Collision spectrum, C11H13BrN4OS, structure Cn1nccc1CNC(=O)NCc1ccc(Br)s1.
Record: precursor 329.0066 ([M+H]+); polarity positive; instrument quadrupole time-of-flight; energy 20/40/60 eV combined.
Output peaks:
peak_list = [(138.067,100),(174.921,94),(329.007,91),(95.061,52),(96.003,17),(112.022,9),(83.061,7)]
